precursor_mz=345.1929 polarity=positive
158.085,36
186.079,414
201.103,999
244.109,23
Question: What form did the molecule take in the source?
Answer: [M+H]+
Question: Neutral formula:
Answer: C18H24N4O3
Question: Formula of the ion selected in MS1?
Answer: C18H25N4O3+
Question: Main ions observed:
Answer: 201.103 C12H13N2O+; 186.079 C11H10N2O+; 158.085 C10H10N2+
Question: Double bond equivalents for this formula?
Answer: 9
Question: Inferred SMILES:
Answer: COc1cccc(C(NC(=O)NCC2CCCO2)c2nccn2C)c1
Question: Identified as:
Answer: 1-[(3-methoxyphenyl)(1-methyl-1H-imidazol-2-yl)methyl]-3-[(oxolan-2-yl)methyl]urea
Question: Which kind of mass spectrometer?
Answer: Bruker timsTOF Pro 2
Question: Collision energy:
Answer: 40 eV
Question: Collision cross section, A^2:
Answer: 182.0
